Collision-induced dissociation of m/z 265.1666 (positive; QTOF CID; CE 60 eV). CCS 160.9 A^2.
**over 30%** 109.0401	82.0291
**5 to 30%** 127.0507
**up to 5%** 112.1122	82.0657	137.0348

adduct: [M+H]+
formula: C13H20N4O2
smiles: COc1cnc(C(=O)N2CCC(CCN)CC2)nc1
